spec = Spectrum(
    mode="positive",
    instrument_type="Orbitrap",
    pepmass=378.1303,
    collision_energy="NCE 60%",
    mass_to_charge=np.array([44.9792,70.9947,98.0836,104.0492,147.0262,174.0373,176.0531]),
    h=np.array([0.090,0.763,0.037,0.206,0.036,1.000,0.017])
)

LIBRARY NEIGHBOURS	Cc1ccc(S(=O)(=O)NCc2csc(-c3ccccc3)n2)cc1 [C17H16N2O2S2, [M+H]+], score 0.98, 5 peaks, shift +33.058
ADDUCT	[M+H]+
FORMULA	C18H23N3O2S2
SMILES	O=S(=O)(C1CC1)N1CCCN(Cc2csc(-c3ccccc3)n2)CC1
